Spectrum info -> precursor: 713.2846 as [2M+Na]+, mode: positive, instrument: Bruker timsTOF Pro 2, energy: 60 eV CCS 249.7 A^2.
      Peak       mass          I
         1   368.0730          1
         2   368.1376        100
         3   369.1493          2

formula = C21H19N3O2
